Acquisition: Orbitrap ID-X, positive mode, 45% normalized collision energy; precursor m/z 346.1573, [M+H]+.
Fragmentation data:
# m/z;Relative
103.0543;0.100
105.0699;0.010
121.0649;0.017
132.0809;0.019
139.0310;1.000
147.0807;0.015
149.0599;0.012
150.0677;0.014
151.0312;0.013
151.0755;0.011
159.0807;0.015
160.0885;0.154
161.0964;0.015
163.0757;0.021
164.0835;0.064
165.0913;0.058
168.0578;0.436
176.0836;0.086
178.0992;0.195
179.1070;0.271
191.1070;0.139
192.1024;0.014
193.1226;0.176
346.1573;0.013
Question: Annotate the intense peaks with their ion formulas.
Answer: 179.1070 C11H15O2+; 168.0578 C9H11ClN+; 139.0310 C8H8Cl+
Question: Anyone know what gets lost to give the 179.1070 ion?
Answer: C9H10ClN
Question: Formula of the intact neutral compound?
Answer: C20H24ClNO2
Question: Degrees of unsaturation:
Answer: 9
Question: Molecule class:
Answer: Organoheterocyclic compounds > Tetrahydroisoquinolines
Question: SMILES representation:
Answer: c12cc(OC)c(OC)cc1CCN(CCc1ccc(Cl)cc1)C2C
